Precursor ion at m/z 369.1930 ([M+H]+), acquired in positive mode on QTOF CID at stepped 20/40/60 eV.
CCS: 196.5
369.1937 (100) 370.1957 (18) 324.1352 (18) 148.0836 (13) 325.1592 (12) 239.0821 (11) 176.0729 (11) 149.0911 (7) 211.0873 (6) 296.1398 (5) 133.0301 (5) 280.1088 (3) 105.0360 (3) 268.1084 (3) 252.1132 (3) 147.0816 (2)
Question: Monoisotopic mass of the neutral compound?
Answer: 368.1848
Question: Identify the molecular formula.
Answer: C20H24N4O3
Question: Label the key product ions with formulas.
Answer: 324.1352 C18H18N3O3+; 296.1398 C17H18N3O2+; 280.1088 C16H14N3O2+; 239.0821 C14H11N2O2+; 211.0873 C13H11N2O+; 176.0729 C10H10NO2+; 133.0301 C8H5O2+
Question: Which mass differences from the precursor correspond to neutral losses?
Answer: C2H7N (dimethylamine or ethylamine) to 324.1352
Question: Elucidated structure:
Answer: Cc1nc(N2CCOCC2)ccc1NC(=O)c1cccc(C(=O)N(C)C)c1
